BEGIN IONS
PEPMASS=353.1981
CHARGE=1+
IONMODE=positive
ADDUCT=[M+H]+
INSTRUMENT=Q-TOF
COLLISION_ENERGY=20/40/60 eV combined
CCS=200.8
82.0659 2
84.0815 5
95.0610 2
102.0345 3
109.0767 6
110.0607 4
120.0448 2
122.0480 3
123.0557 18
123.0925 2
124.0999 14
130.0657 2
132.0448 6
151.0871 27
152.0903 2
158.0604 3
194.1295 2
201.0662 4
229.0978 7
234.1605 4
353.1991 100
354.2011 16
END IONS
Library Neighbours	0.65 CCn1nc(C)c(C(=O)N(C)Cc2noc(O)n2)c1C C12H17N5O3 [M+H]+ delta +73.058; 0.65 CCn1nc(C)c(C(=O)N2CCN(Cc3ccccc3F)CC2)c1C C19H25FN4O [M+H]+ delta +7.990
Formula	C20H24N4O2
Precursor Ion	C20H25N4O2+
Diagnostic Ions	84.0815 = tetrahydropyridinium (piperidine type)
Smiles	CCn1nc(C)c(C(=O)N2CCC(Oc3ccc(C#N)cc3)CC2)c1C
